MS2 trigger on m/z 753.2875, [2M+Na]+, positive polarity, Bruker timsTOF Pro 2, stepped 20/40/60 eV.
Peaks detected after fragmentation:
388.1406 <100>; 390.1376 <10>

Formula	C18H24ClN3O3
